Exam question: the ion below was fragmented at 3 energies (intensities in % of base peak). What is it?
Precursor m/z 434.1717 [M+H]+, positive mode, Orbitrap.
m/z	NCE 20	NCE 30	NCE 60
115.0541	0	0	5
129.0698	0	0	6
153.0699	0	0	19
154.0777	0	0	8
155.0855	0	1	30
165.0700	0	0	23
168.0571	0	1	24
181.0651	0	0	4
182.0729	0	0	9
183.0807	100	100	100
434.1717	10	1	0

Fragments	183.0807 C13H11O+, 168.0571 C12H8O+, 165.0700 C13H9+, 155.0855 C12H11+, 153.0699 C12H9+
Formula	C24H23N3O5
Class	Benzene and substituted derivatives / Diphenylethers
Smiles	O=C(Oc1ccc([N+](=O)[O-])cc1)N1CCN(Cc2cccc(Oc3ccccc3)c2)CC1
